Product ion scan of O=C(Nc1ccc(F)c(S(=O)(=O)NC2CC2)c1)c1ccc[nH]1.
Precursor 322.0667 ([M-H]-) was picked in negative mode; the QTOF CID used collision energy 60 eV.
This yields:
m/z (Th)	INTENSITY [%]
63.963	12
66.035	14
88.019	16
89.027	57
90.035	23
91.043	34
92.050	4
109.034	100
120.011	5
130.054	2
136.020	2
155.003	2
173.050	2
181.039	13
181.043	4
201.047	39
Collision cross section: 173.0
